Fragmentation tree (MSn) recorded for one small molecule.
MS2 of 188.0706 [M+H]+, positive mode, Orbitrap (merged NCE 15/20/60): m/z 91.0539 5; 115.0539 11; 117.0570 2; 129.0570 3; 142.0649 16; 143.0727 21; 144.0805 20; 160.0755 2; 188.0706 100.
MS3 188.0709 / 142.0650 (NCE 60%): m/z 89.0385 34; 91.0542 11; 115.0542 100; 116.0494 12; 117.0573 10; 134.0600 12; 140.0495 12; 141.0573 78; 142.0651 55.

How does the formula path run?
C11H10NO2+, minus CH2O2 gives C10H8N+
{"formula": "C11H9NO2", "smiles": "c1cc(C(=O)O)c2cccnc2c1C"}
